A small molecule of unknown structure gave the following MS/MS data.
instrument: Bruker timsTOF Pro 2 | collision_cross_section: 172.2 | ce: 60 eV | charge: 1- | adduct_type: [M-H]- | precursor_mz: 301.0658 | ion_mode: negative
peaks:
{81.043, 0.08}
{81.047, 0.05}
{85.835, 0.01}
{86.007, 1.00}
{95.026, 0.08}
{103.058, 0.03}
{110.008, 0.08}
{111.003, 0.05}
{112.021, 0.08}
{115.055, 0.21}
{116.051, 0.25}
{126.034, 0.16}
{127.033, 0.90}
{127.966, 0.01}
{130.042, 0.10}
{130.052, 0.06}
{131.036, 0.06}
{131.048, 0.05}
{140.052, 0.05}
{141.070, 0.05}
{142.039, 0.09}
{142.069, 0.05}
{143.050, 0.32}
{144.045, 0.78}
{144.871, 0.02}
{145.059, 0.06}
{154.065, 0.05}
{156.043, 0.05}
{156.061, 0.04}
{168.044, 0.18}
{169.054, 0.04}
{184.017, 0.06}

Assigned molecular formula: C15H14N2O3S
Anyone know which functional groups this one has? carboxylic acid, amide, benzene ring, thiazole
Structure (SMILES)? O=C(O)c1csc(CCNC(=O)C2Cc3ccccc32)n1
